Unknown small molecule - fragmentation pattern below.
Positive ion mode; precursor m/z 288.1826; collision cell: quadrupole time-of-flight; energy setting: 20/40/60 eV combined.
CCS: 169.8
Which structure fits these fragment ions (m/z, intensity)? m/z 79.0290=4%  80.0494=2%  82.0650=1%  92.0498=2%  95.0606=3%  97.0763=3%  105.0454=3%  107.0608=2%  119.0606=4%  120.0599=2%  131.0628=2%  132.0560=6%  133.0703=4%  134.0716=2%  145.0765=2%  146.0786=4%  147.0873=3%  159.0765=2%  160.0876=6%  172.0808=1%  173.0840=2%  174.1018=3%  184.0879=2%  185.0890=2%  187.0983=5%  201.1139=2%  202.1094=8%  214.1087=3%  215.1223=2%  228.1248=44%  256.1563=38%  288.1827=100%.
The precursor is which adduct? [M+H]+
Mass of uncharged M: 287.1746
What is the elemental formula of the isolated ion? C15H22N5O+
Fragmentation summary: 256.1563 C14H18N5+; 228.1248 C12H14N5+; 202.1094 C10H12N5+; 160.0876 C9H10N3+; 132.0560 C7H6N3+
Calculated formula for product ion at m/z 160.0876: C9H10N3+
Which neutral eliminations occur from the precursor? CH4O (methanol) to 256.1563
Write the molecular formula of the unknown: C15H21N5O
Anyone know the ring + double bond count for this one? 8
What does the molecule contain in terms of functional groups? methoxy, aniline nitrogen, piperidine, pyrazole
Suggested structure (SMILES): COC1CCCN(c2ccc(-n3nc(C)cc3C)nn2)C1
